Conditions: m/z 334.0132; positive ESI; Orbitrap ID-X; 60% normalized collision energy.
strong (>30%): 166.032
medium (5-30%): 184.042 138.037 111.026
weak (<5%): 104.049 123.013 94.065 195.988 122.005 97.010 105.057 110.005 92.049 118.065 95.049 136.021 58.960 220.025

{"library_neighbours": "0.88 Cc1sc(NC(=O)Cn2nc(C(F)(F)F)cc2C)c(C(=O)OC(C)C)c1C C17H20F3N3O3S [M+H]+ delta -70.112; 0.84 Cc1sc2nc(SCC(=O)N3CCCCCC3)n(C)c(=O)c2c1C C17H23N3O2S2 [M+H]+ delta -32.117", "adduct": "[M+H]+", "formula": "C14H11N3OS3", "groups": "thioether; thiophene; pyrimidine", "smiles": "Cc1sc2nc3n(c(=O)c2c1C)N=C(c1cccs1)CS3"}
